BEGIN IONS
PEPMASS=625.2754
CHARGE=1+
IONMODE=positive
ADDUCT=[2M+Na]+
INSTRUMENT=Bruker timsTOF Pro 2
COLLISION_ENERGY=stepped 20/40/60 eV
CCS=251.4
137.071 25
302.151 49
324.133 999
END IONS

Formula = C16H19N3O3
Smiles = CC(C)n1ccc(C(=O)Nc2cccc(CCC(=O)O)c2)n1
